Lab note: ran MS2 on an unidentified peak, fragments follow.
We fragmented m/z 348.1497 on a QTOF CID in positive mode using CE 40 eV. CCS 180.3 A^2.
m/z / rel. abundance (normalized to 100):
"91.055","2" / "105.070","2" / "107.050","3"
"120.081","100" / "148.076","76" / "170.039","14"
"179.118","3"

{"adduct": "[M+H]+", "precursor_ion": "C16H22N5O2S+", "diagnostic_ions": "91.055 = benzyl/tropylium", "formula": "C16H21N5O2S", "rdbe": "9", "groups": "amide; urea; benzene ring", "smiles": "CNC(=O)c1ccc(CN(C)C(=O)Nc2nnc(C(C)C)s2)cc1", "name": "N-methyl-4-{[methyl({[5-(propan-2-yl)-1,3,4-thiadiazol-2-yl]carbamoyl})amino]methyl}benzamide"}
